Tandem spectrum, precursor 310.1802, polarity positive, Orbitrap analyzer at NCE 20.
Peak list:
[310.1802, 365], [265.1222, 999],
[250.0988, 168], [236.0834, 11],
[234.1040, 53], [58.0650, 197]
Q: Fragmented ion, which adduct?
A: [M+H]+
Q: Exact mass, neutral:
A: 309.1729
Q: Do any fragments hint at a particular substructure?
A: 58.0650 = dimethyliminium
Q: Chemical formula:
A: C20H23NO2
Q: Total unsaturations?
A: 10
Q: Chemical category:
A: Alkaloids and derivatives > 6,6a-secoaporphines
Q: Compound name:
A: Atherosperminine
Q: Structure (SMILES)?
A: COc1cc(CCN(C)C)c2ccc3ccccc3c2c1OC
